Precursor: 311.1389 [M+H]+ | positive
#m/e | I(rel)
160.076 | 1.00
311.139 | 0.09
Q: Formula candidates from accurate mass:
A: C18H18N2O3 (-0.4 ppm), C9H20FN6O3P (-0.7 ppm), C6H18F4N8S (+1.6 ppm), C12H19N6O2P (+2.9 ppm), C11H24ClN4O2P (-3.0 ppm); 20 CHNOPSFCl formulas within 5 ppm
Q: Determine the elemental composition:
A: C18H18N2O3
Q: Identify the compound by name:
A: N-(5-oxo-1-phenylpyrrolidin-3-yl)-2-phenoxyacetamide
Q: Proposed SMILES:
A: O=C(COc1ccccc1)NC1CC(=O)N(c2ccccc2)C1
Q: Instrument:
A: Orbitrap ID-X
Q: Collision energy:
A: NCE 20
